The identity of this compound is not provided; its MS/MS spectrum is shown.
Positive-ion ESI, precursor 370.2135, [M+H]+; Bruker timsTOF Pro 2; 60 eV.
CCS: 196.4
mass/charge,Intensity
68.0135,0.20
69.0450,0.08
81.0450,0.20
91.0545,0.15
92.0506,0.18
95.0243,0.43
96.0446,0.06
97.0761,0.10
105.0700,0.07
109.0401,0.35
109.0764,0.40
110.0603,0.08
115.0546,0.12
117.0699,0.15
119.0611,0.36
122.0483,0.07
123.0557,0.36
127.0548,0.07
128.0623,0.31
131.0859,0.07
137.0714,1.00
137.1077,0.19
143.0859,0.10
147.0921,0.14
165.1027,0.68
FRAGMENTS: 165.1027 C9H13N2O+; 137.0714 C7H9N2O+; 109.0764 C6H9N2+
FORMULA: C21H27N3O3
RDBE: 10
SMILES: CCn1cc(C(=O)N2CCC(C(=O)O)(c3ccccc3)CC2)c(C(C)C)n1
